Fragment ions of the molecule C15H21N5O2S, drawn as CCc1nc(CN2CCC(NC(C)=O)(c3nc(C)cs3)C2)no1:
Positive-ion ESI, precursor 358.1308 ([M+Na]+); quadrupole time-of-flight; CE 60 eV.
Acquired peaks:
80.0500 Th / 36
100.0211 Th / 47
123.0131 Th / 17
137.0273 Th / 54
138.0376 Th / 74
150.0367 Th / 29
152.0512 Th / 43
179.0647 Th / 100
